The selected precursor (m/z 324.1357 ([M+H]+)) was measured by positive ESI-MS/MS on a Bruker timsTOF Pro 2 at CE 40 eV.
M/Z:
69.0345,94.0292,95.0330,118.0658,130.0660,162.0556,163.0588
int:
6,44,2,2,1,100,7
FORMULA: C18H17N3O3
SMILES: Cc1oc(-c2ccco2)nc1CN1c2ccccc2CC1C(N)=O
